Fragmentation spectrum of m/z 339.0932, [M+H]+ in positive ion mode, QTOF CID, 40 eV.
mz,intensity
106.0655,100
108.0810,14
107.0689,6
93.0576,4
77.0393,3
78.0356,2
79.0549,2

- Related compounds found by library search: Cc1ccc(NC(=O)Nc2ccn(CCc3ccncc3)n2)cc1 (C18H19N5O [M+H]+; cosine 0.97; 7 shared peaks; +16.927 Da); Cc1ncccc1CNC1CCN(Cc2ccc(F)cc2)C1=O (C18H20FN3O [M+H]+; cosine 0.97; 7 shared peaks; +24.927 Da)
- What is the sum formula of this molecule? C16H19ClN2O2S
- Assign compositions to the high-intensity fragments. 108.0810 C7H10N+; 106.0655 C7H8N+; 93.0576 C6H7N+
- Characteristic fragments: 77.0393 = phenyl
- What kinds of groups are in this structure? sulfone, secondary amine, benzene ring, pyridine, aryl chloride
- SMILES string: CCS(=O)(=O)c1cc(Cl)cc(CNCc2cccnc2C)c1
